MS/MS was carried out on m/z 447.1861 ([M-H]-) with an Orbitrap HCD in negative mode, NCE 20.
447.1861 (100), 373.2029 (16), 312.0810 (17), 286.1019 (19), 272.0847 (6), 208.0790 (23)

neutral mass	448.1933
formula	C25H28N4O2S
fragments	312.0810 C16H14N3O2S-, 286.1019 C15H16N3OS-
rdbe	14
smiles	Cc1cc(C)c(NC(=O)CSc2nc(=O)n(Cc3ccncc3)c3c2CCCC3)c(C)c1
